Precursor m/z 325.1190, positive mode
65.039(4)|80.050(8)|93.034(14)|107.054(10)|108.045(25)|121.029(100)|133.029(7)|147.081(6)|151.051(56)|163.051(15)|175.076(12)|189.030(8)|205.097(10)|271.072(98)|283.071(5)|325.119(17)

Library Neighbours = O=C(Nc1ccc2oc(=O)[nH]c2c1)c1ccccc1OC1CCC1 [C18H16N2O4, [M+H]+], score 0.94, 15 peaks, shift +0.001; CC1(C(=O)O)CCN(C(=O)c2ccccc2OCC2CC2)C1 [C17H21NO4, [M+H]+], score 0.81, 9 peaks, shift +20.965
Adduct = [M+H]+
Neutral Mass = 324.1110
Formula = C18H16N2O4
Rdbe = 12
Smiles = O=C(Nc1ccc2oc(=O)[nH]c2c1)c1ccccc1OCC1CC1
Instrument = Bruker timsTOF Pro 2
Collision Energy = 20/40/60 eV combined
Ccs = 177.7
